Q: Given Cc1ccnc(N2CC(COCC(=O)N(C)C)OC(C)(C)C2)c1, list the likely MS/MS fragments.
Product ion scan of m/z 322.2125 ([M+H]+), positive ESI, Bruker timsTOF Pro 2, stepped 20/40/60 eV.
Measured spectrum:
92.0503	8 <C6H6N+>
121.0771	10 <C7H9N2+>
145.0781	6 <C9H9N2+>
147.0929	21 <C9H11N2+>
159.0929	12 <C10H11N2+>
175.1242	14 <C11H15N2+>
219.1502	13 <C13H19N2O+>
250.1559	30 <C13H20N3O2+>
277.1557	6 <C15H21N2O3+>
304.2026	14 <C17H26N3O2+>
322.2141	100 <C17H28N3O3+>
Ion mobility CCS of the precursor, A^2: 175.4
